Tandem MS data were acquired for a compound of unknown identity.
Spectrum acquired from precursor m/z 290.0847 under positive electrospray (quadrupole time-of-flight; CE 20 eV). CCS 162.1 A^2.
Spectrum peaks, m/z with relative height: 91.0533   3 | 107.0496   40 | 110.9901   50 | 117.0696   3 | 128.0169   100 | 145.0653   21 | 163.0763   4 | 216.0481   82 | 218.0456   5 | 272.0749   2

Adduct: [M+H]+
Neutral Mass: 289.0773
Precursor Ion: C15H16NO3S+
Fragments: 216.0481 C12H10NOS+; 163.0763 C10H11O2+; 145.0653 C10H9O+; 128.0169 C5H6NOS+; 110.9901 C5H3OS+
Neutral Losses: C3H6O2 (C3H6O2 (methyl acetate or propionic acid)) to 216.0481
Diagnostic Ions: 91.0533 = benzyl/tropylium
Formula: C15H15NO3S
Rdbe: 9
Groups: carboxylic acid, amide, benzene ring, thiophene
Smiles: CC(C(=O)O)C(NC(=O)c1cccs1)c1ccccc1
